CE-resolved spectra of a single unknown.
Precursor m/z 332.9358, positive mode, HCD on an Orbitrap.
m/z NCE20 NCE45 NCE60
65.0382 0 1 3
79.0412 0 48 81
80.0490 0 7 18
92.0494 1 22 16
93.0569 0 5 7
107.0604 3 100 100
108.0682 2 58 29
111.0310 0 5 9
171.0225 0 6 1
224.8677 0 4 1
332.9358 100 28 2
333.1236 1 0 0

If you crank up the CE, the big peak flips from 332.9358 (C10H10BrN2O2S2+) to 107.0604 (C6H7N2+).
Precursor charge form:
[M+H]+
Which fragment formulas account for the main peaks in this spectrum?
108.0682 C6H8N2+; 107.0604 C6H7N2+; 92.0494 C6H6N+; 80.0490 C5H6N+; 79.0412 C5H5N+
MolecularFormula:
C10H9BrN2O2S2
Give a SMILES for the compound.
O=S(=O)(NCc1cccnc1)c1ccc(Br)s1
Compound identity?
5-bromo-N-(3-pyridinylmethyl)-2-thiophenesulfonamide
